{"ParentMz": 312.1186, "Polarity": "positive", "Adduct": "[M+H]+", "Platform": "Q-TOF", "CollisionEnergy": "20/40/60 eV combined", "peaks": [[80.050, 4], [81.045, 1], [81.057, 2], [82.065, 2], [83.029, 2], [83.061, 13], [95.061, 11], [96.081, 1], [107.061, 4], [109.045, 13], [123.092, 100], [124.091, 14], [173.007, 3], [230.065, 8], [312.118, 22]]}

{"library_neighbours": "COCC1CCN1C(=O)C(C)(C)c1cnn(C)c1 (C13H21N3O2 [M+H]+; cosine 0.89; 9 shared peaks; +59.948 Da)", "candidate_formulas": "C14H18FN3O2S (+3.0 ppm), C9H16F3N7S (-8.6 ppm), C9H21N5O3S2 (+8.8 ppm), C11H14FN7O3 (-9.3 ppm); 41 CHNOPSFCl formulas within 10 ppm", "formula": "C14H18FN3O2S", "fragments": "230.065 C10H13FNO2S+, 123.092 C7H11N2+, 109.045 C7H6F+, 107.061 C6H7N2+, 83.061 C4H7N2+", "diagnostic_ions": "109.045 = fluorobenzyl", "smiles": "Cc1cc(F)cc(S(=O)(=O)NC(C)(C)c2cnn(C)c2)c1", "name": "3-fluoro-5-methyl-N-[2-(1-methyl-1H-pyrazol-4-yl)propan-2-yl]benzene-1-sulfonamide"}
